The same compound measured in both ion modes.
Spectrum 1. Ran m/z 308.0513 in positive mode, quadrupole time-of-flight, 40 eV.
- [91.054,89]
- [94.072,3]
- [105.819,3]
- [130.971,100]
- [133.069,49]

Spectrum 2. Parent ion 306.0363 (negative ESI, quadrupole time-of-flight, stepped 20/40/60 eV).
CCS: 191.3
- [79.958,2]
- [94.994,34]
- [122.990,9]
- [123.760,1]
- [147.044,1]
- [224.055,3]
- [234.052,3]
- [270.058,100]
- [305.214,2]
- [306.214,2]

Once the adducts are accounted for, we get 307.0440 from 308.0513 as [M+H]+; 307.0436 from 306.0363 as [M-H]-.
FORMULA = C15H14ClNO2S
FRAGMENTS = from the [M+H]+ precursor, 130.971 C5H4ClS+; 91.054 C7H7+
SMILES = O=C(Cc1ccc(Cl)s1)NC1c2ccccc2CC1O
